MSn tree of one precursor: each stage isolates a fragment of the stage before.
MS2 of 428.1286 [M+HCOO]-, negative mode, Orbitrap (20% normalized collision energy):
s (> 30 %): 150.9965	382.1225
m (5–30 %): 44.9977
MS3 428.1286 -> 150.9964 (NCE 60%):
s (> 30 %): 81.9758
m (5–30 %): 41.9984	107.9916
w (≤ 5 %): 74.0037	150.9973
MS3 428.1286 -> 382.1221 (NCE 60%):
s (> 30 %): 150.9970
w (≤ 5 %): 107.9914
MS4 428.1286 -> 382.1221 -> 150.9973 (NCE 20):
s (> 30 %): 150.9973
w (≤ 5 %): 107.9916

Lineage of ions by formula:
C21H22N3O5S- -(C15H19NO4)-> C6H3N2OS-
C21H22N3O5S- -(CH2O2)-> C20H20N3O3S- -(C14H17NO2)-> C6H3N2OS-
formula: C20H21N3O3S
smiles: c1cccc(C2(C(=O)NCCn3cnc4ccsc4c3=O)CCOCC2)c1
